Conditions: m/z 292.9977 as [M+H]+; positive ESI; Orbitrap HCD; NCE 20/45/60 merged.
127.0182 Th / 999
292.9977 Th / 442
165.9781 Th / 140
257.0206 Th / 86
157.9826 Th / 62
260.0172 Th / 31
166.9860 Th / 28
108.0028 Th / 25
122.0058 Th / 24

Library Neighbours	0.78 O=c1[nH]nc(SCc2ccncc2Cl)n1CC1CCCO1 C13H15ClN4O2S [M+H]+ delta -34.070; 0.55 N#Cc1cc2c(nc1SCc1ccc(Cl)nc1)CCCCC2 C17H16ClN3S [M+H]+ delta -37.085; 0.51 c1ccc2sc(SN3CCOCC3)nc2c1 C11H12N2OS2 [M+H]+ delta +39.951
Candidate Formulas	C10HF5N2O3 (-1.1 ppm), C14H4F3O2P (+1.1 ppm), C13H9ClN2S2 (+2.9 ppm), C6H11F2N2O3PS2 (-4.3 ppm); 34 CHNOPSFCl formulas within 5 ppm
Formula	C13H9ClN2S2
Fragments	257.0206 C13H9N2S2+, 165.9781 C7H4NS2+, 127.0182 C6H6ClN+
Neutral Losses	ClH (hydrogen chloride) to 257.0206
Smiles	Nc1ccc(Sc2nc3ccccc3s2)c(Cl)c1
